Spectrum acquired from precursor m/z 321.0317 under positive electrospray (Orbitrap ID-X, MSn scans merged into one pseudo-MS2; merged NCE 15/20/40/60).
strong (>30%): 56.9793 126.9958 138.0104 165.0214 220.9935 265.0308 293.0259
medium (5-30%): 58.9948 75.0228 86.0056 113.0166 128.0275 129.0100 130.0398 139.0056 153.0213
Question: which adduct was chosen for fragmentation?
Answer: [M+H]+
Question: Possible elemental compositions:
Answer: C10H2F6N6 (-0.3 ppm), C12H9ClN6OS (-0.9 ppm), C10H11ClFN4O3P (+0.9 ppm), C15H10F2N2S2 (-2.9 ppm); 50 CHNOPSFCl formulas within 5 ppm
Question: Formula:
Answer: C12H9ClN6OS
Question: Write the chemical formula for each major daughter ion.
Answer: 130.0398 C7H4N3+, 126.9958 C4H3N2OS+, 113.0166 C4H5N2S+, 86.0056 C3H4NS+, 75.0228 C6H3+
Question: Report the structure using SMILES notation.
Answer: N(C(=O)Cn1nnnc1-c1ccc(Cl)cc1)c1nccs1
